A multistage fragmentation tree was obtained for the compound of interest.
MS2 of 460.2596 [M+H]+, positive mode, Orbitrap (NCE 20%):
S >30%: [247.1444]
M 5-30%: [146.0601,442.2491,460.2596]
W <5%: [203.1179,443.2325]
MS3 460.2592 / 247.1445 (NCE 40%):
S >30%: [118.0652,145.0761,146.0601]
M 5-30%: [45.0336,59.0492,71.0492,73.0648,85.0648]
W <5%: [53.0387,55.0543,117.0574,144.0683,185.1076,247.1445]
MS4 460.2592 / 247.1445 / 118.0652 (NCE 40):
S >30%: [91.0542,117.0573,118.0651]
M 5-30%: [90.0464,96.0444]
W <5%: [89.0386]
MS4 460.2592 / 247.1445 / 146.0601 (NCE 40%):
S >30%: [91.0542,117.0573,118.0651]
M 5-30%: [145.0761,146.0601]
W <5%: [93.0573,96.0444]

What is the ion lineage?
C28H34N3O3+, minus C14H15NO gives C14H19N2O2+, minus C6H11NO2 gives C8H8N+
C28H34N3O3+, minus C14H15NO gives C14H19N2O2+, minus C5H11NO gives C9H8NO+
Question: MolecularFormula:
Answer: C28H33N3O3
Question: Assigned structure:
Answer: COCc1ccc(-c2ccc(N(CC(N)C(C)OC)C(=O)C3CC3c3ccccn3)cc2)cc1
